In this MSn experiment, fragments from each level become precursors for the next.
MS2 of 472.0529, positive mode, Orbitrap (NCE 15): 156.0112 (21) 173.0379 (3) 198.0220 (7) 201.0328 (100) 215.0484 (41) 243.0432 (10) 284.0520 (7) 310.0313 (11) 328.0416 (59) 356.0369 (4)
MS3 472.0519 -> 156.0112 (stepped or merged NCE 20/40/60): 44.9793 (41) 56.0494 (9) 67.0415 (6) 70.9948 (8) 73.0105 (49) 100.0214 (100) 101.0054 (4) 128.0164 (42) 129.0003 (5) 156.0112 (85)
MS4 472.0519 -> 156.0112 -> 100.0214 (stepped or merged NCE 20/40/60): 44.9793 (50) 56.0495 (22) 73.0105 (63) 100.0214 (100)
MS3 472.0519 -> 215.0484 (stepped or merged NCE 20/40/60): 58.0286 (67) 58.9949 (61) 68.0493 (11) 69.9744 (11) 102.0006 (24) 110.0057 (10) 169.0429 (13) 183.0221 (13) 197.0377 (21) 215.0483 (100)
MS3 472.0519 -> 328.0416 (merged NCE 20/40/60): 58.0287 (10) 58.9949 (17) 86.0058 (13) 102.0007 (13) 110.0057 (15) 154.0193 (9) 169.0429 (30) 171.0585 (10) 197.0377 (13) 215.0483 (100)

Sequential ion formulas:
C15H18N7O5S3+ -(C9H12N6O3S2)-> C6H6NO2S+ -(C2O2)-> C4H6NS+
C15H18N7O5S3+ -(C7H7N5O2S2)-> C8H11N2O3S+
C15H18N7O5S3+ -(C3H4N4OS)-> C12H14N3O4S2+
Which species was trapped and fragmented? [M+H]+. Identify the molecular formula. C15H17N7O5S3. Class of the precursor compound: Organic acids and derivatives > Carboxylic acids and derivatives > Amino acids, peptides, and analogues. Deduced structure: COC1(NC(=O)CSCC#N)C(=O)N2C(C(=O)O)=C(CSc3nnnn3C)CSC21. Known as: cefmetazole.
